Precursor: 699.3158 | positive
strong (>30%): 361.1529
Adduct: [2M+Na]+
Neutral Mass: 338.1630
Formula: C20H22N2O3
Fragments: 361.1529 C20H22N2NaO3+
Instrument: Bruker timsTOF Pro 2
Collision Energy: 20 eV
Ccs: 266.3
